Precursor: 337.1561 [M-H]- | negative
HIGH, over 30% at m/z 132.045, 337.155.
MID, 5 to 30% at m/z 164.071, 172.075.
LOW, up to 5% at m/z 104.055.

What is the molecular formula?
C20H22N2O3
Which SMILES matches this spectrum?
COCc1ccccc1C(=O)NC1CC(=O)N(Cc2ccccc2)C1
Instrument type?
Bruker timsTOF Pro 2
Collision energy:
20 eV
Collision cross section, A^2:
186.4
